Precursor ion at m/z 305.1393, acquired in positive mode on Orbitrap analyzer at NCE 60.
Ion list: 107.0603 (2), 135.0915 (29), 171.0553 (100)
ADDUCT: [M+H]+
NEUTRAL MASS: 304.1324
FORMULA: C18H16N4O
PRECURSOR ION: C18H17N4O+
SMILES: O=C(Nc1cccc2ncccc12)c1ncnc2c1CCCC2
